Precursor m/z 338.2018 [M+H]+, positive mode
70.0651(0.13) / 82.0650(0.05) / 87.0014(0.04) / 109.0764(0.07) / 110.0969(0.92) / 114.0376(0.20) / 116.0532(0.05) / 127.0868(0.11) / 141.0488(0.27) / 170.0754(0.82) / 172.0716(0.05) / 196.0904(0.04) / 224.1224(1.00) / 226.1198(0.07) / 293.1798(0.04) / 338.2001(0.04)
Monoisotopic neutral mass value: 337.1936. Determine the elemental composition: C16H27N5OS. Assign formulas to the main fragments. 224.1224 C11H18N3S+; 170.0754 C7H12N3S+; 141.0488 C6H9N2S+; 127.0868 C6H11N2O+; 110.0969 C7H12N+; 109.0764 C6H9N2+; 82.0650 C5H8N+; 70.0651 C4H8N+. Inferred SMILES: CC(C)(C)c1nsc(N2CCC(N3CCCC3C(N)=O)CC2)n1. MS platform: Bruker timsTOF Pro 2. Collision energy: 40 eV. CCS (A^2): 175.1.
